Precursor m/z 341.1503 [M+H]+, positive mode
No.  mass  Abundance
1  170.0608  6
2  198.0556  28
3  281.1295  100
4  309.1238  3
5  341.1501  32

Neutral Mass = 340.1423
Formula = C19H20N2O4
Smiles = COC(=O)C1(C)CCCN1C(=O)c1ccc(Oc2ccccc2)cn1
Name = methyl (2S)-2-methyl-1-(5-phenoxypyridine-2-carbonyl)pyrrolidine-2-carboxylate
Instrument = Bruker timsTOF Pro 2
Collision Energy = 20 eV
Ccs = 182.9
